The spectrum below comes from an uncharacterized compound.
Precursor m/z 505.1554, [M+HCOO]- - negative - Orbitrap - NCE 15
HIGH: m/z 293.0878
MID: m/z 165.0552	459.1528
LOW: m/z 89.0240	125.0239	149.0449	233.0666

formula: C20H28O12
smiles: COc1ccc(C(C)=O)c(OC2OC(COC3OCC(O)(CO)C3O)C(O)C(O)C2O)c1
name: Apiopaeonoside
reported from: Paeonia suffruticosa
